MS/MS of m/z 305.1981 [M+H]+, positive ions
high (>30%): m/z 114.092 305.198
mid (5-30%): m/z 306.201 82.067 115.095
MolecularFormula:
C16H24N4O2
Peak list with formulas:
114.092 C6H12NO+; 82.067 C5H8N+
What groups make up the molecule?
amide; methoxy; tertiary amine; pyridine; piperazine; pyrrolidine
Give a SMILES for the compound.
COC1CC(C(=O)N2CCN(c3ccccn3)CC2)N(C)C1
Which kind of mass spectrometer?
Bruker timsTOF Pro 2
Energy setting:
20 eV
Collision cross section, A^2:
172.9
